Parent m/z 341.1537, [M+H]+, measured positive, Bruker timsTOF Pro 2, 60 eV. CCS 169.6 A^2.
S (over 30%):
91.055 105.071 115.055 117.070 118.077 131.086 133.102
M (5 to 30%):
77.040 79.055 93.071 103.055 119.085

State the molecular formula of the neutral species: C16H24N2O4S. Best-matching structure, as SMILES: Cc1cccc(C)c1CCNS(=O)(=O)N1CCC(C(=O)O)CC1.
